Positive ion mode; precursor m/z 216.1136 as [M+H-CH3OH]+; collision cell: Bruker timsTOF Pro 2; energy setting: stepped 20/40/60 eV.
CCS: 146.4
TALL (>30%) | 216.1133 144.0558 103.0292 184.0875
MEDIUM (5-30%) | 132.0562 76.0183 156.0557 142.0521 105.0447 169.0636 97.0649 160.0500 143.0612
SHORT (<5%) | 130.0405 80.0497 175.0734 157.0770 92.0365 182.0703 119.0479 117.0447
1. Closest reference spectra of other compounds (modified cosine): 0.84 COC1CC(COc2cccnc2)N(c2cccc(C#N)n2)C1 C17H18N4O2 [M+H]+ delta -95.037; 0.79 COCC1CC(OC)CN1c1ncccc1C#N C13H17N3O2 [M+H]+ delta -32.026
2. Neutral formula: C13H17N3O2
3. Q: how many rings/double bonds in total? 7
4. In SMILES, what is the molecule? COCC1CC(OC)CN1c1ccc(C#N)cn1
5. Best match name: 6-[(2S,4S)-4-methoxy-2-(methoxymethyl)pyrrolidin-1-yl]pyridine-3-carbonitrile
